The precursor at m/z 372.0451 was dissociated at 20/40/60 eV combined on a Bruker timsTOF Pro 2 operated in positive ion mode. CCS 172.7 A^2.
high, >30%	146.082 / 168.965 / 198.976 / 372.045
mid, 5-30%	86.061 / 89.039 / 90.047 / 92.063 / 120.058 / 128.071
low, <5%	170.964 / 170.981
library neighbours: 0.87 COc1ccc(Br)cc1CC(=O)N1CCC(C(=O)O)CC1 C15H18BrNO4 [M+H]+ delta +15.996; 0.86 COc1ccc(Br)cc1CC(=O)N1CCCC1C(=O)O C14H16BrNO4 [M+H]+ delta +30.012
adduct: [M+H]+
formula: C15H18BrNO5
smiles: COc1ccc(Br)cc1CC(=O)N1CCOC(CC(=O)O)C1
